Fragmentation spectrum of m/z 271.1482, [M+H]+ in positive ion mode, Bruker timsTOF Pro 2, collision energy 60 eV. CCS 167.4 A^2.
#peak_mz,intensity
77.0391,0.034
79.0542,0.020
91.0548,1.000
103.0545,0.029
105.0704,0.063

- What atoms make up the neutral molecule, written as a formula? C13H22N2O2S
- Assign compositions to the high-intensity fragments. 77.0391 C6H5+
- Structural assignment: CC(C)(C)c1ccccc1S(=O)(=O)NCCCN
